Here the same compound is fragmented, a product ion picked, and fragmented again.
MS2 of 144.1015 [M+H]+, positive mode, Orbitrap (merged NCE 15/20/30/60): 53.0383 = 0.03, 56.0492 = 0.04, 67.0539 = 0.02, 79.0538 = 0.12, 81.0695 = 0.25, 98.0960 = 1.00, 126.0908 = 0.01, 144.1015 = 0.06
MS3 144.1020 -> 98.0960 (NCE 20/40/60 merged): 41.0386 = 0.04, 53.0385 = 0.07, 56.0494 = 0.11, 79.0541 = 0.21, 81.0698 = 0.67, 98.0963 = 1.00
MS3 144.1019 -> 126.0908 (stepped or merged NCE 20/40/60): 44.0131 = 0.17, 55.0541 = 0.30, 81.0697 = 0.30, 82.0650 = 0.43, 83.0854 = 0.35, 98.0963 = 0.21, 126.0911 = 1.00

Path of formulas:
C7H14NO2+ -(CH2O2)-> C6H12N+
C7H14NO2+ -(H2O)-> C7H12NO+
Formula: C7H13NO2
Name: Cyclopentylglycine
Smiles: NC(C(=O)O)C1CCCC1
